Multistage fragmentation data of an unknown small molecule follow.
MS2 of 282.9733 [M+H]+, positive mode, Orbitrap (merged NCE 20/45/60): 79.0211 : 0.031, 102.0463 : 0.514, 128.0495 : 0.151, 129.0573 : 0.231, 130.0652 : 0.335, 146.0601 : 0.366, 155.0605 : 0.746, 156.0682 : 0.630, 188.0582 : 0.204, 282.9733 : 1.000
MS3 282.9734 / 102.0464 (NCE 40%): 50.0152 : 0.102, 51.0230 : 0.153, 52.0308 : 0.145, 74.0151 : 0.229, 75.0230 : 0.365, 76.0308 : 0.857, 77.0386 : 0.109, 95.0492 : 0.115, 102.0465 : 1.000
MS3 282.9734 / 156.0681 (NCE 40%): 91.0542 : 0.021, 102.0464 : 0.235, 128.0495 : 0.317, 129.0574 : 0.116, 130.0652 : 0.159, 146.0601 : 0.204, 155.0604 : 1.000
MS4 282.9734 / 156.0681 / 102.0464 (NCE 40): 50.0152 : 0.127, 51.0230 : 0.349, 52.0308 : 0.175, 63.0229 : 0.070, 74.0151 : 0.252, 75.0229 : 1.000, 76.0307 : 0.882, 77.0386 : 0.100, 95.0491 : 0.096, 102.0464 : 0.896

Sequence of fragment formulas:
C10H8IN2+, minus I gives C10H8N2+, minus C2H2N2 gives C8H6+
- Proposed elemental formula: C10H7IN2
- Molecular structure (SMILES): c1(-c2ccccc2)cc(I)ncn1
- Compound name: 4-iodo-6-phenylpyrimidine
